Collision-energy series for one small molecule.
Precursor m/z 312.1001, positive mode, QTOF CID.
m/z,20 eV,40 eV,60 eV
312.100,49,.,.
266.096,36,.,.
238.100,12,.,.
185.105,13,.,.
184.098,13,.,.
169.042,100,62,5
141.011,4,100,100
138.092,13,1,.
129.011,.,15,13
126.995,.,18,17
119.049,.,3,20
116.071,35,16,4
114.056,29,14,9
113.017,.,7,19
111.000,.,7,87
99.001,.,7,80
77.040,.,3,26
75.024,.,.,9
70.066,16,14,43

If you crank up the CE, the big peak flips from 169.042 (C9H10ClO+) to 141.011 (C7H6ClO+).
{"adduct": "[M+H]+", "fragments": "266.096 C14H17ClNO2+; 238.100 C13H17ClNO+; 185.105 C9H15NO3+; 184.098 C9H14NO3+; 169.042 C9H10ClO+; 141.011 C7H6ClO+; 138.092 C8H12NO+; 129.011 C6H6ClO+", "formula": "C15H18ClNO4", "smiles": "CCC(Oc1ccccc1Cl)C(=O)N1CCCC1C(=O)O"}
